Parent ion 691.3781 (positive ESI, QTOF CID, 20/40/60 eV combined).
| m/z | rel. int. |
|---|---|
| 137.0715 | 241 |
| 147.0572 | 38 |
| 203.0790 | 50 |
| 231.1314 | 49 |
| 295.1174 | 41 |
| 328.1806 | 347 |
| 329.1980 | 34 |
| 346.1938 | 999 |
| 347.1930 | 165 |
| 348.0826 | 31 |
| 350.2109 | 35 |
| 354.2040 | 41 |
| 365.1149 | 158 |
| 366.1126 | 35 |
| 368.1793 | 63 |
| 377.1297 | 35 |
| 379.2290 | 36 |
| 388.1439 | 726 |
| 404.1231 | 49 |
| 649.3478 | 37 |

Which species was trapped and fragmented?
[2M+H]+
Candidate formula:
C19H24FN3O2
Which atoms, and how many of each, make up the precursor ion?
C38H49F2N6O4+
How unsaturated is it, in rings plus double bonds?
9
Present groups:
amide; alcohol; benzene ring; piperidine; pyrazole; aryl fluoride
Suggested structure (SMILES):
CC(C)n1cc(C(=O)N2CCC(O)(Cc3cccc(F)c3)CC2)cn1
